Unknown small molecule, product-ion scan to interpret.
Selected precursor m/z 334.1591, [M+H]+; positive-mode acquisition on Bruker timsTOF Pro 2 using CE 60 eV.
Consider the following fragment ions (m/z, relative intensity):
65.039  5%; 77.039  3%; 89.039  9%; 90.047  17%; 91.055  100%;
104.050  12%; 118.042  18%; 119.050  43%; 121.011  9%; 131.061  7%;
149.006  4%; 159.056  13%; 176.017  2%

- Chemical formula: C17H23N3O2S
- What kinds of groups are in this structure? amide, thioether, benzene ring
- 2D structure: CN(C)C(=O)c1cccc(CSCc2nc(C(C)(C)C)no2)c1
- What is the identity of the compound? 3-({[(3-tert-butyl-1,2,4-oxadiazol-5-yl)methyl]sulfanyl}methyl)-N,N-dimethylbenzamide
